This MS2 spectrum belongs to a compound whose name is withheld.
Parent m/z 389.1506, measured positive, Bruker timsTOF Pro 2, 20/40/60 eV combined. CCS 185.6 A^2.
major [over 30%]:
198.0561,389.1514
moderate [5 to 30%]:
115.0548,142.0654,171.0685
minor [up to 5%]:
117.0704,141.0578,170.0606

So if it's [M+H]+, the molecule itself is 389.1506 - 1.0073 = 388.1433 Da.
Exam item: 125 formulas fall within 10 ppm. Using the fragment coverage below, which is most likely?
C20H21FN2O5 -0.3 ppm, 100%
C16H20N8O2S +0.9 ppm, 100%
C23H20N2O4 +2.6 ppm, 100%
Tie-break: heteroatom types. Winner C23H20N2O4 (+2.6 ppm, RDBE 15); runner-up C20H21FN2O5 needs more element kinds.
Assign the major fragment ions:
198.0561 C12H8NO2+, loss of C11H13NO2
171.0685 C11H9NO+, loss of C12H12NO3
142.0654 C10H8N+, loss of C13H13NO4
141.0578 C10H7N+, loss of C13H14NO4
115.0548 C9H7+, loss of C14H14N2O4
Matched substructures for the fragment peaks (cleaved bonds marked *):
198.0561 *C(=O)c1ccc(Oc2cccnc2)cc1
171.0685 *c1ccc(Oc2cccnc2)cc1
Record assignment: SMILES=O=C(c1ccc(Oc2cccnc2)cc1)N1CCCC1c1ccc2c(c1)OCO2; formula=C23H20N2O4
